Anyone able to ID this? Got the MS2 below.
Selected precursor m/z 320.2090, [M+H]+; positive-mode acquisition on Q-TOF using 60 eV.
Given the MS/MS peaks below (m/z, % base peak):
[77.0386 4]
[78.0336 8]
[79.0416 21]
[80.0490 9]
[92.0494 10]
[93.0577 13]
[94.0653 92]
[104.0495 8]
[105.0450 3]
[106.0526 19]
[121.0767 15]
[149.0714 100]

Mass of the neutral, [M+H]+ basis: 320.2090 - 1.0073 = 319.2017 Da
12 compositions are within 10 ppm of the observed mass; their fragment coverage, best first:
C16H25N5O2 +2.8 ppm, 100%
C11H23F2N9 -8.5 ppm, 97%
C11H26ClN9 +5.5 ppm, 78%
C21H25N3 -9.8 ppm, 67%
Most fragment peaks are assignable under C16H25N5O2, so it is kept (+2.8 ppm, RDBE 7).
Formulas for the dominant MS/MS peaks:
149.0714 C8H9N2O+, loss of C8H17N3O
121.0767 C7H9N2+, loss of C9H17N3O2
106.0526 C6H6N2+, loss of C10H20N3O2
94.0653 C6H8N+, loss of C10H18N4O2
93.0577 C6H7N+, loss of C10H19N4O2
92.0494 C6H6N+, loss of C10H20N4O2
79.0416 C5H5N+, loss of C11H21N4O2
Fragment-to-structure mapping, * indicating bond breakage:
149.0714 *C(=O)c1ccc(N(C)C)nc1
121.0767 *c1ccc(N(C)C)nc1
94.0653 *CN1CCC(*)CC1
79.0416 *c1ccc(*)nc1
The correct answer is 6-(dimethylamino)-N-{1-[(methylcarbamoyl)methyl]piperidin-4-yl}pyridine-3-carboxamide, C16H25N5O2, SMILES CNC(=O)CN1CCC(NC(=O)c2ccc(N(C)C)nc2)CC1.
